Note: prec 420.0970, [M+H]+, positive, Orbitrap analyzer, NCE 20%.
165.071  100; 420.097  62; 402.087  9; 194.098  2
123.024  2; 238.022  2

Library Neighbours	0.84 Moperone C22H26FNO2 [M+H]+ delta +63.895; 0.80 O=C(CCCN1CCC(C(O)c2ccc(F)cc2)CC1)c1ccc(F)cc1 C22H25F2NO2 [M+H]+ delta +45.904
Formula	C21H23BrFNO2
Fragments	402.087 C21H22BrFNO+; 165.071 C10H10FO+
Class	Carbonyl compounds
Name	bromperidol
Smiles	O=C(CCCN1CCC(O)(c2ccc(Br)cc2)CC1)c1ccc(F)cc1
